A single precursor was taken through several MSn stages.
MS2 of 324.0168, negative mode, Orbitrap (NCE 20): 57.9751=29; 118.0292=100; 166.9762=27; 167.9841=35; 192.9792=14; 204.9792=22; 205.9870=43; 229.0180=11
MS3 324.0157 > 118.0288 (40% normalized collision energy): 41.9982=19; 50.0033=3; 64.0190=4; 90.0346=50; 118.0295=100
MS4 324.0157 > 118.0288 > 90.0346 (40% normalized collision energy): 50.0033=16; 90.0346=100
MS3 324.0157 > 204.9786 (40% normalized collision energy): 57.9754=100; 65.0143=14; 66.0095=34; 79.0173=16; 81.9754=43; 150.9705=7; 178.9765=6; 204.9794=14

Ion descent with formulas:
C12H5F3N5OS- -(C7H5NO)-> C5F3N4S-
Which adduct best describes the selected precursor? [M-H]-. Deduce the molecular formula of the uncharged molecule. C12H6F3N5OS. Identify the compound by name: 3-{[3-(trifluoromethyl)[1,2,4]triazolo[3,4-b][1,3,4]thiadiazol-6-yl]methyl}-1,2-benzisoxazole. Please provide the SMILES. FC(F)(F)c1nnc2sc(Cc3noc4ccccc34)nn12.
